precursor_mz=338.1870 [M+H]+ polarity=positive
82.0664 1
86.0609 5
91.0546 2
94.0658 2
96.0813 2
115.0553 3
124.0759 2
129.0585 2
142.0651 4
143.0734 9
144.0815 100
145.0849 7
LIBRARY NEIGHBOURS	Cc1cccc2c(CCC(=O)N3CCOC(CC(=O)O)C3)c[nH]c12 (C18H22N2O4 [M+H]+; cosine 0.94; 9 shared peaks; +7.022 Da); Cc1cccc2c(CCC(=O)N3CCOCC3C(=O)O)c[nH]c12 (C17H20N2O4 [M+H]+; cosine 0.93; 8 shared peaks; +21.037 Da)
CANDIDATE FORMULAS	C20H23N3O2 (+2.1 ppm), C10H21F2N9O2 (+3.3 ppm), C13H28N3O5P (+9.1 ppm), C18H22F3N3 (+9.3 ppm); 30 CHNOPSFCl formulas within 10 ppm
FORMULA	C20H23N3O2
FRAGMENTS	144.0815 C10H10N+, 143.0734 C10H9N+, 86.0609 C4H8NO+
RDBE	11
GROUPS	amide, benzene ring, indole, morpholine
SMILES	Cc1cccc2c(CC(=O)N3CCOCC3c3cccn3C)c[nH]c12
INSTRUMENT	Bruker timsTOF Pro 2
COLLISION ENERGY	60 eV
CCS	171.8
